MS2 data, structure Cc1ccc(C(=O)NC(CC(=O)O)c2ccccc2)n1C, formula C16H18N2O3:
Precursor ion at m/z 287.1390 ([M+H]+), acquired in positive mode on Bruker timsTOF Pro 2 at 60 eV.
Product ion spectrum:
LARGE [over 30%]: m/z 94.065 [C6H8N+], 122.060 [C7H8NO+]
MEDIUM [5 to 30%]: m/z 67.055, 77.039 [C6H5+], 79.055 [C6H7+], 81.057 [C5H7N+]
SMALL [up to 5%]: m/z 78.034 [C5H4N+], 80.050 [C5H6N+], 92.050 [C6H6N+], 93.058 [C6H7N+], 96.081 [C6H10N+], 103.055 [C8H7+], 107.051 [C7H7O+]
CCS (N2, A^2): 166.2
